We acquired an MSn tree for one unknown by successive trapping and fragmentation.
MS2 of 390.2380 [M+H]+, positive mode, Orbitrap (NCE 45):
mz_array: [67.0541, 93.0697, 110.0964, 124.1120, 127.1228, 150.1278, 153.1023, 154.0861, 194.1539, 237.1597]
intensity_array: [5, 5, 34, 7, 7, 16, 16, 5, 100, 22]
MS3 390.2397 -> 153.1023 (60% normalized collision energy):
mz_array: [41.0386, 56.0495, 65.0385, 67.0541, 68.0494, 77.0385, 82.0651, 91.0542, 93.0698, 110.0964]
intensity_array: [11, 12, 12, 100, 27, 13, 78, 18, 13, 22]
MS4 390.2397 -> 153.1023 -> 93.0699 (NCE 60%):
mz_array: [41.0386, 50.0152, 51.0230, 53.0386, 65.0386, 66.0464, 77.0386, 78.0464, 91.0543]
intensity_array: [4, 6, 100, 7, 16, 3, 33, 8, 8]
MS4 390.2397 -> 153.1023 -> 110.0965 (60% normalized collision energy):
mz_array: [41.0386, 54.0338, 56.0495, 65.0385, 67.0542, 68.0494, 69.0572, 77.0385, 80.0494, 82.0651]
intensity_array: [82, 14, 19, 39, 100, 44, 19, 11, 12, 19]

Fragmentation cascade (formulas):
C21H32N3O4+ -(C13H19NO3)-> C8H13N2O+ -(CH4N2O)-> C7H9+
C21H32N3O4+ -(C13H19NO3)-> C8H13N2O+ -(CHNO)-> C7H12N+
From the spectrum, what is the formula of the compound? C21H31N3O4. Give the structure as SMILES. COc1cccc(NC(=O)NC2CC3CCC(C2)N3C2CCOCC2)c1OC. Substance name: 1-(2,3-Dimethoxyphenyl)-3-[8-(oxan-4-yl)-8-azabicyclo[3.2.1]octan-3-yl]urea.
